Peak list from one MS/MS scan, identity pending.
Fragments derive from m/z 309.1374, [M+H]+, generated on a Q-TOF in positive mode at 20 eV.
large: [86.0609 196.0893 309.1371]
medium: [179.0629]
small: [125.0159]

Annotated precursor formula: C16H22ClN2O2+. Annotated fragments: 196.0893 C11H15ClN+; 179.0629 C11H12Cl+; 86.0609 C4H8NO+. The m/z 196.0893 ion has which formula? C11H15ClN+. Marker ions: 125.0159 = chlorobenzyl. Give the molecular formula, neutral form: C16H21ClN2O2. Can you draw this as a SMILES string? C1COCC(C(=O)NCC2(c3ccc(Cl)cc3)CCC2)N1.
